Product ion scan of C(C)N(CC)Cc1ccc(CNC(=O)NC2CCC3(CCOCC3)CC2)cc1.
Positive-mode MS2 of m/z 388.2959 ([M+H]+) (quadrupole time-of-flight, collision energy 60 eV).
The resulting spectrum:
mz = [77.039, 79.055, 91.055, 93.071, 103.055, 105.070, 107.086, 109.102, 118.066, 119.073, 120.081, 146.060]
intensity = [42, 10, 72, 100, 14, 6, 6, 10, 10, 6, 73, 17]
